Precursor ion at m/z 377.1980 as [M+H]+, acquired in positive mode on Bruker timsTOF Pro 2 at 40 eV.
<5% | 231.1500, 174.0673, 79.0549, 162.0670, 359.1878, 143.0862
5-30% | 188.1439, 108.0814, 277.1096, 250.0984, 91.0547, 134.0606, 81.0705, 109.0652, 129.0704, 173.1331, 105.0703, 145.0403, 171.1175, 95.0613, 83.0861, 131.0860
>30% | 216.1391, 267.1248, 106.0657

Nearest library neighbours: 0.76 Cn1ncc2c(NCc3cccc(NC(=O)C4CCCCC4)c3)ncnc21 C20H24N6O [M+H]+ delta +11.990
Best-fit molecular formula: C22H24N4O2
Fragment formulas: 267.1248 C15H15N4O+, 216.1391 C14H18NO+, 188.1439 C13H18N+, 108.0814 C7H10N+, 106.0657 C7H8N+
What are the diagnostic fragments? 91.0547 = benzyl/tropylium
Resolved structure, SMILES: N(Cc1cccc(NC(=O)C2CCCCC2)c1)c1cc(=O)n2ccccc2n1
Library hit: N-{3-[({4-oxo-4H-pyrido[1,2-a]pyrimidin-2-yl}amino)methyl]phenyl}cyclohexanecarboxamide
